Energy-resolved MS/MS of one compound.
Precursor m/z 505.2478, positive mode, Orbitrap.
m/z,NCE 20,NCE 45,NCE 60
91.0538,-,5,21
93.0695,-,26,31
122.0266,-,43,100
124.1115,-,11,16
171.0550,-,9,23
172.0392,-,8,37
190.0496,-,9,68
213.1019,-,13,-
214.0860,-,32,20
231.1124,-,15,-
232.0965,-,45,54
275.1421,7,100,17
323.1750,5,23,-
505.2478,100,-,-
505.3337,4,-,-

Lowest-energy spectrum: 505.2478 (C25H37N4O5S+) on top. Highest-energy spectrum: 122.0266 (C3H8NO2S+) on top.
1. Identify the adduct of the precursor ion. [M+H]+
2. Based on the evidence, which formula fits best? C25H36N4O5S
3. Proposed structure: C(O)(CN1C2CCC1CC(NC(=O)c1cc3ccccc3n(C(C)C)c1=O)C2)CN(C)S(C)(=O)=O
4. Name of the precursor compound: Velusetrag
